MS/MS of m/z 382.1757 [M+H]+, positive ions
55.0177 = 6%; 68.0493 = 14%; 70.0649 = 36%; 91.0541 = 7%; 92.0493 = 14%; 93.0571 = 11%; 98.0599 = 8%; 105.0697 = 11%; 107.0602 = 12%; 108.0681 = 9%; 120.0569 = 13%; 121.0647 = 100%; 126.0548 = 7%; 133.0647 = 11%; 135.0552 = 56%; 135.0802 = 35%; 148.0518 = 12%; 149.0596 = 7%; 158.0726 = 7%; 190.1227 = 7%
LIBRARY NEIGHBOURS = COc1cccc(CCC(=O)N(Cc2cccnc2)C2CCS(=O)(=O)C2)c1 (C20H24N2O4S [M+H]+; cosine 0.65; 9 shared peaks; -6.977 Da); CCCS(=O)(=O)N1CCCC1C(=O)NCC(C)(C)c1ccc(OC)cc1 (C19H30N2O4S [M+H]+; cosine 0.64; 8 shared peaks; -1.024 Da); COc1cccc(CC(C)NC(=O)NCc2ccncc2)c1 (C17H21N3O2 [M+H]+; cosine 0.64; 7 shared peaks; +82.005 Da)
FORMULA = C21H23N3O4
SMILES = C1OC(C(=O)NCc2ccncc2)C(c2ccc(OC)cc2)N(C2CC2)C1=O
INSTRUMENT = Orbitrap ID-X
COLLISION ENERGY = 60% (normalized)
